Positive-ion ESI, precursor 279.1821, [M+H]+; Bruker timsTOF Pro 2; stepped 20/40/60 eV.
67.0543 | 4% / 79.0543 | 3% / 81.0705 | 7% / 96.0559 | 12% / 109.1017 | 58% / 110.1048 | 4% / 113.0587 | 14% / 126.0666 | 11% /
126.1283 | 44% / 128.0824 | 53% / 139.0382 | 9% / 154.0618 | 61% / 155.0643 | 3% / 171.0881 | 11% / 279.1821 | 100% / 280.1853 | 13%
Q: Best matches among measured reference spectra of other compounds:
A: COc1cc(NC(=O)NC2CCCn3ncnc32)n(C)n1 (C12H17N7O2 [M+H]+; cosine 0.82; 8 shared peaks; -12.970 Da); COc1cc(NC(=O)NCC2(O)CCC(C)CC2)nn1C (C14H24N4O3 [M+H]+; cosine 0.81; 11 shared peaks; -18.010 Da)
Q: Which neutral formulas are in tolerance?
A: C14H22N4O2 (+2.0 ppm), C11H23FN4O3 (-2.1 ppm), C12H27N2O3P (-4.0 ppm), C13H27ClN2O2 (-4.6 ppm); 7 CHNOPSFCl formulas within 10 ppm
Q: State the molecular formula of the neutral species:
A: C14H22N4O2
Q: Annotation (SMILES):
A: COc1nn(C)cc1NC(=O)NCC1CCC=CCC1
Q: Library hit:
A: 1-[(cyclohept-4-en-1-yl)methyl]-3-(3-methoxy-1-methyl-1H-pyrazol-4-yl)urea
